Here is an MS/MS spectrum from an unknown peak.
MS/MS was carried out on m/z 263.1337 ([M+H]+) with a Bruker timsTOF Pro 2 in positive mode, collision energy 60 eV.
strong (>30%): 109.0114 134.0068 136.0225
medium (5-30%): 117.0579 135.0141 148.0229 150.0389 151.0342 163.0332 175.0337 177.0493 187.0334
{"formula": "C13H18N4S", "smiles": "n1c(N2CCN(CCN)CC2)sc2ccccc12"}
